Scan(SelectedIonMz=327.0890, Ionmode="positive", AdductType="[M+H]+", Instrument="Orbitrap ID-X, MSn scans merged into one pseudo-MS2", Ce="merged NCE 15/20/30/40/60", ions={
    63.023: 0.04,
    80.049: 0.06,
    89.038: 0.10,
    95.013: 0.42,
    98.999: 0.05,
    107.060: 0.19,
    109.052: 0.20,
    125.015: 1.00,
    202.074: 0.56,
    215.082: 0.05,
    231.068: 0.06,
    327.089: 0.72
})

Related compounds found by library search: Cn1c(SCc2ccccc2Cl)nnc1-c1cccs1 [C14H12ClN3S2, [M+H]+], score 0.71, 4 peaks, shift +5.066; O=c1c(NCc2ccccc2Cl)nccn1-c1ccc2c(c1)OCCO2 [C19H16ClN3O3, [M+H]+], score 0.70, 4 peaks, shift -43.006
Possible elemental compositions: C18H15ClN2O2 (-1.5 ppm), C7H17ClF2N4O6 (+3.8 ppm), C19H10N4O2 (+4.1 ppm); 38 CHNOPSFCl formulas within 5 ppm
Write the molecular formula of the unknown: C18H15ClN2O2
How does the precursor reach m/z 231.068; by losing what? C5H4O2
What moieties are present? amide; aniline nitrogen; benzene ring; furan; aryl chloride
SMILES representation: O=C(Nc1ccc(NCc2ccc(Cl)cc2)cc1)c1ccco1
